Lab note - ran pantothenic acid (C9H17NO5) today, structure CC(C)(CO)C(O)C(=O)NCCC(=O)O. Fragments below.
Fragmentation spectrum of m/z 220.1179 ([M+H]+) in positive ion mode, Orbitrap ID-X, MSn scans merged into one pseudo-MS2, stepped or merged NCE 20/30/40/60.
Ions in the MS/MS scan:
43.0178;0.188 "C2H3O+"
67.0540;0.141 "C5H7+"
70.0285;0.193 "C3H4NO+"
72.0442;0.098 "C3H6NO+"
85.0646;0.120 "C5H9O+"
90.0547;1.000 "C3H8NO2+"
98.0236;0.120 "C4H4NO2+"
116.0340;0.157 "C4H6NO3+"
124.0756;0.179 "C7H10NO+"
184.0967;0.259 "C9H14NO3+"
202.1072;0.323 "C9H16NO4+"
220.1178;0.253 "C9H18NO5+"
